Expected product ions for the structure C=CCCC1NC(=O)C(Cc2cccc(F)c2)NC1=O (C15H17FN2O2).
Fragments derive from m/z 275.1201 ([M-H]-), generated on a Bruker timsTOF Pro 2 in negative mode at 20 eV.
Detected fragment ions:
275.120	100	C15H16FN2O2-
166.074	90	C8H10N2O2-
220.066	53	C11H9FN2O2-
111.020	52	C4H3N2O2-
221.072	40
165.066	19	C8H9N2O2-
164.051	10	C9H7FNO-
257.108	9	C15H14FN2O-
176.051	5
121.045	5	C8H6F-
99.019	4	C3H3N2O2-
Collision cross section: 163.6
